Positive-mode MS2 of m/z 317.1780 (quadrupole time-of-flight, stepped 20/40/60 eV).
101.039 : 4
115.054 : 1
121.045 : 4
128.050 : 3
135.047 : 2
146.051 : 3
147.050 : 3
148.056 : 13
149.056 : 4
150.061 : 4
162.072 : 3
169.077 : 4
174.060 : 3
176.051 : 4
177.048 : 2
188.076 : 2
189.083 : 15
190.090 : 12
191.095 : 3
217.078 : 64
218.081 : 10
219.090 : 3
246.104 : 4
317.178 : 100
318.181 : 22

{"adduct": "[M+H]+", "neutral_mass": "316.1699", "formula": "C17H21FN4O", "groups": "amide, secondary amine, benzene ring, piperazine, pyrazole, aryl fluoride", "name": "1-[4-(3,5-dimethyl-1H-pyrazol-1-yl)-3-fluorobenzoyl]-3-methylpiperazine", "smiles": "Cc1cc(C)n(-c2ccc(C(=O)N3CCNC(C)C3)cc2F)n1"}
